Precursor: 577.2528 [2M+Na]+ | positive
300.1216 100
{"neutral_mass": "277.1314", "formula": "C15H19NO4", "instrument": "Bruker timsTOF Pro 2", "collision_energy": "40 eV", "ccs": "236.3"}
